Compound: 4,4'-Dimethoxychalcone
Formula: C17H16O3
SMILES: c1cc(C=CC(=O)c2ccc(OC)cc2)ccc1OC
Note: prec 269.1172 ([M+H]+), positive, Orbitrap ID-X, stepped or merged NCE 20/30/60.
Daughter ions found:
strong (>30%): 269.1174 161.0597 135.0439 133.0646
medium (5-30%): 118.0411 95.0488 79.0539 125.0594
